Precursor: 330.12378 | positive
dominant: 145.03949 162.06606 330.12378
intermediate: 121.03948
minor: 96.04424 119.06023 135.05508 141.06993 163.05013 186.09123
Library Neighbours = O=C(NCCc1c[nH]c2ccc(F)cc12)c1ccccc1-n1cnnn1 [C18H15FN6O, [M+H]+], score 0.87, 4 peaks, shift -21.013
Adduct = [M+H]+
Neutral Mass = 329.1164
Formula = C20H15N3O2
Fragments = 186.09123 C12H12NO+, 162.06606 C8H8N3O+, 145.03949 C8H5N2O+, 141.06993 C11H9+, 119.06023 C7H7N2+
Smiles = O=C(Cc1cccc2ccccc12)Nc1cc(-c2ccccn2)no1
Name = 2-(NAPHTHALEN-1-YL)-N-[3-(PYRIDIN-2-YL)-1,2-OXAZOL-5-YL]ACETAMIDE
Instrument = Orbitrap ID-X
Collision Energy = 20% (normalized)
